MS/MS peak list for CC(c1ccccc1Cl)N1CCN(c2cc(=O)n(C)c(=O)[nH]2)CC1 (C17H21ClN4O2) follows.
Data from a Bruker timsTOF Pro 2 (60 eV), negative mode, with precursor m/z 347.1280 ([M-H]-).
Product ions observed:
178.050,9% "C7H6N4O2-"; 166.062,73% "C7H8N3O2-"; 164.047,11% "C7H6N3O2-"; 152.046,100% "C6H6N3O2-"; 150.031,12% "C6H4N3O2-"; 140.047,13% "C5H6N3O2-"; 125.035,53% "C5H5N2O2-"; 107.024,19% "C5H3N2O-"
